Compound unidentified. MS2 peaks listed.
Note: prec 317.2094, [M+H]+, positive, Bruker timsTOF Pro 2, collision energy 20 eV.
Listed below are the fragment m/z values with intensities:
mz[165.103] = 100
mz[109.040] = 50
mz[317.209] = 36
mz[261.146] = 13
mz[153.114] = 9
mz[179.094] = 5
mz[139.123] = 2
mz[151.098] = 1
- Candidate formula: C16H24N6O
- Output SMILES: n1cc(C(=O)N2CCCCC2c2nc[nH]n2)c(C)n1C(C)(C)C
- Best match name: 1-(1-tert-butyl-5-methyl-1H-pyrazole-4-carbonyl)-2-(1H-1,2,4-triazol-3-yl)piperidine
